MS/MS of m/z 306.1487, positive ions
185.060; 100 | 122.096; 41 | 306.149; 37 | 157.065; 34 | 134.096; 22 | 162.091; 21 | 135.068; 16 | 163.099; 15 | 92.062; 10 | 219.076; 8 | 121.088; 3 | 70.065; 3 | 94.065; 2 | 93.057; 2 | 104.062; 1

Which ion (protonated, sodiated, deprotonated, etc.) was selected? [M+H]+. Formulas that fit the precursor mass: C20H19NO2 (-0.5 ppm), C11H21FN5O2P (-0.9 ppm), C12H23N3O4S (+1.6 ppm), C14H25Cl2N3 (-3.7 ppm); 15 CHNOPSFCl formulas within 5 ppm. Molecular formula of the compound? C20H19NO2. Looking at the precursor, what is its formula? C20H20NO2+. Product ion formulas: 185.060 C12H9O2+; 157.065 C11H9O+; 122.096 C8H12N+. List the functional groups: amide; benzene ring. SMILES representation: CCN(C(=O)COc1cccc2ccccc12)c1ccccc1. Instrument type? Orbitrap ID-X. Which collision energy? NCE 20%.
